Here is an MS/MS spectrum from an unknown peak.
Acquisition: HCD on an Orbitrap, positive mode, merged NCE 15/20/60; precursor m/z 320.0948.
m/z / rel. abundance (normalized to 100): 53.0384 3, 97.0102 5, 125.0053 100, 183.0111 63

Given [M+H]+, one obtains M = 320.0948 - 1.0073 = 319.0875 Da.
Of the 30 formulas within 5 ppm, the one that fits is C16H17NO4S (-1.0 ppm, RDBE 9).
Which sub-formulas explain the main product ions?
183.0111 C8H7O3S+, loss of C8H11NO
125.0053 C6H5OS+, loss of C10H13NO3
97.0102 C5H5S+, loss of C11H13NO4
The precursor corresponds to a C16H17NO4S species with structure c1(OC)ccc(C)cc1NC(=O)COC(=O)c1sccc1C.
